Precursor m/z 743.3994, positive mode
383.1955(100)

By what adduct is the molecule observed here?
[2M+Na]+
MolecularFormula:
C20H28N2O4
Unsaturation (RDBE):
8
Which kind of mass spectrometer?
Bruker timsTOF Pro 2
CE:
20 eV
CCS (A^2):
261.2
